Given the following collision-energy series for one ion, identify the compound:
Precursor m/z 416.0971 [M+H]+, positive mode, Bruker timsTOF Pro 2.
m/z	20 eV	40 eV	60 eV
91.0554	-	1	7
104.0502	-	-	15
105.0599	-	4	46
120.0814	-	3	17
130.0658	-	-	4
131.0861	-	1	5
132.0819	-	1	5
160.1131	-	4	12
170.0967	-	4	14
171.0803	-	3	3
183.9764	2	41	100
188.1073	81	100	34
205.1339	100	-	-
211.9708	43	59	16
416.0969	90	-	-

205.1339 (C12H17N2O+) rules the low-energy spectrum, and 183.9764 (C7H7BrN+) rules the high-energy one.
Formula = C20H22BrN3O2
Smiles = Cc1ccc(Br)c(CC(=O)NC(CN2CCCC2=O)c2ccccc2)n1
